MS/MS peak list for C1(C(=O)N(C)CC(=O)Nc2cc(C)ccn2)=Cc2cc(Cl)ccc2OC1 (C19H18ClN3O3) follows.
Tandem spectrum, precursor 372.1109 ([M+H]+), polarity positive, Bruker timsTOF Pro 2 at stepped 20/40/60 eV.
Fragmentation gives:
- s >30%: 109.0764, 165.0108, 193.0058, 264.0429
- m 5-30%: 92.0495, 102.0465, 149.0159, 354.1007, 372.1109
- w <5%: 101.0387, 114.0465, 236.0482, 283.0635
Collision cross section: 195.1
